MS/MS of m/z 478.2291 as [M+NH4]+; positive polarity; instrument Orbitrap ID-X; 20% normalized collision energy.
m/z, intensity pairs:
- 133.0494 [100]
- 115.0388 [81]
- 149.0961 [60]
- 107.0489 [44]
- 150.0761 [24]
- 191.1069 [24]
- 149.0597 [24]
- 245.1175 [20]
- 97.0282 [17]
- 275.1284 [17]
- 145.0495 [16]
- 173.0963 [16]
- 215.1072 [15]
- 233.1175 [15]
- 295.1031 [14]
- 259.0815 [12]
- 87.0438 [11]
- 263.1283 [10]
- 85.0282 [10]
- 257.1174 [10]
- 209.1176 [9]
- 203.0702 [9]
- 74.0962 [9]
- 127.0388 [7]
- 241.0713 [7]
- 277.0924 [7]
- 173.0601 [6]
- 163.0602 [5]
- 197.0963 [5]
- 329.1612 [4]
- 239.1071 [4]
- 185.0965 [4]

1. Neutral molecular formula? C21H32O11
2. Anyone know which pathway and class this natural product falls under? Shikimates and Phenylpropanoids > Phenylethanoids (C6-C2)
3. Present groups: phenol, alcohol, glycoside, benzene ring
4. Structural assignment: CC(CCc1ccc(O)cc1)OC1OC(COC2OCC(O)(CO)C2O)C(O)C(O)C1O
